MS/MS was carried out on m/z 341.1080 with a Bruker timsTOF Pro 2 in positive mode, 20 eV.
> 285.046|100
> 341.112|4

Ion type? [M+Na]+
State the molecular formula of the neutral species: C14H17F3N2O3
Precursor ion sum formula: C14H17F3N2NaO3+
Mass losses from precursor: C4H8 (butene) to 285.046
Canonical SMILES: O=C(CCC(=O)Nc1cc(C(F)(F)F)ccn1)OC(C)(C)C
